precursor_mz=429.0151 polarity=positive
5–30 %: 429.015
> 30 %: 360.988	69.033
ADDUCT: [M+H]+
CANDIDATE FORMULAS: C17H12Cl2F2N4OS (+0.3 ppm), C18H18ClO4PS2 (+1.3 ppm), C20H5ClF4N4O (-2.3 ppm), C21H10ClFO7 (-4.9 ppm); 173 CHNOPSFCl formulas within 5 ppm
FORMULA: C17H12Cl2F2N4OS
SMILES: O=C(Nc1ncc(-c2cc(C(F)F)nn2-c2c(Cl)cccc2Cl)s1)C1CC1
NAME: BMS-3
INSTRUMENT: Orbitrap ID-X
COLLISION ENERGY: NCE 30%
